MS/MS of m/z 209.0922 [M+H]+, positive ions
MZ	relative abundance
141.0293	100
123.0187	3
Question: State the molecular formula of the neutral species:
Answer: C10H12N2O3
Question: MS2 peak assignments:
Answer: 141.0293 C5H5N2O3+
Question: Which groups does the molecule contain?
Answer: carboxylic acid
Question: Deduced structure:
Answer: C1CCC(Oc2ccc(C(=O)O)nn2)C1
Question: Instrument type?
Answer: Orbitrap ID-X
Question: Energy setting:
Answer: NCE 20
